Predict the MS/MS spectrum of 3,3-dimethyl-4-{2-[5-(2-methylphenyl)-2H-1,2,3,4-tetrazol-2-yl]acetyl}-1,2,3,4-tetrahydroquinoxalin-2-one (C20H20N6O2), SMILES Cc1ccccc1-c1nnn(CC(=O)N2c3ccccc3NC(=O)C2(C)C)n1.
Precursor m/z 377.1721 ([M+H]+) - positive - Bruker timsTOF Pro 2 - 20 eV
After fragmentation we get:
232.1086=100 | 349.1669=100 | 145.0765=90 "C9H9N2+" | 175.0871=74 "C10H11N2O+"
203.0819=53 "C11H11N2O2+" | 321.1712=30 | 204.1140=24 | 377.1725=19 "C20H21N6O2+"
263.1292=15 | 186.1022=12 | 118.0654=11 "C8H8N+" | 176.1184=8
119.0498=7 | 214.0978=7
